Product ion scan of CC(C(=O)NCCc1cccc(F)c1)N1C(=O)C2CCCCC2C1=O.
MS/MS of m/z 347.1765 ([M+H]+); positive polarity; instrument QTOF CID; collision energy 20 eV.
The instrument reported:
**HIGH (above 30% of base peak)** 180.103, 347.177 [C19H24FN2O3+]
**MID (5-30%)** 208.097 [C11H14NO3+]
Collision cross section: 178.8
